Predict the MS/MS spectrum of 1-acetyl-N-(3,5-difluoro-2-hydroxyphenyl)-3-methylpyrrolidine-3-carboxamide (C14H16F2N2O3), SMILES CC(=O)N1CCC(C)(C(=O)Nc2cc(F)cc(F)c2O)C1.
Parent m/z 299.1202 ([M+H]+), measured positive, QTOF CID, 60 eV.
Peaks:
strong (>30%): 84.0812
medium (5-30%): 94.0674 116.0311 167.0851 144.0266
CCS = 170.3
